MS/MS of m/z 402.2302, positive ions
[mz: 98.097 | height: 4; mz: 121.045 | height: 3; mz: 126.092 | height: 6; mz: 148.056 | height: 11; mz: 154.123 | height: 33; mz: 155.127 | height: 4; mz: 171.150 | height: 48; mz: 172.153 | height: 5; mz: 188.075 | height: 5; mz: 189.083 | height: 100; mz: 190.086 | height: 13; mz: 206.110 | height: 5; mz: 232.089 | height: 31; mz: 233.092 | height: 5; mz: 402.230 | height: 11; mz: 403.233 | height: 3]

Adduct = [M+H]+
Formula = C21H28FN5O2
Groups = lactam; urea; benzene ring; imidazole; aryl fluoride
Smiles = Cn1ccnc1C(NC(=O)NCCCN1CCCCCC1=O)c1cccc(F)c1
Instrument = Bruker timsTOF Pro 2
Collision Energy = stepped 20/40/60 eV
Ccs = 194.3
